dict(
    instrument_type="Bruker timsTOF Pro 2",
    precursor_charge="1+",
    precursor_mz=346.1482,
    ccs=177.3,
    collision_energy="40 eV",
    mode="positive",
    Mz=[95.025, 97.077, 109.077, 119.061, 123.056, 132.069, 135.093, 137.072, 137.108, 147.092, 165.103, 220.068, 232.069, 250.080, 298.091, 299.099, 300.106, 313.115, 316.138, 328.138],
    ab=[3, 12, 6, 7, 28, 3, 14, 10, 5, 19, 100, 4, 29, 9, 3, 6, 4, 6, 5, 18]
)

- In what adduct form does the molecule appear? [M+H]+
- What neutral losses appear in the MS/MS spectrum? H2O (water) to 328.138
- What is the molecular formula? C17H17F2N5O
- Give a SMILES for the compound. CCn1ccnc1C1OCCC1Nc1ncnc2cc(F)c(F)cc12
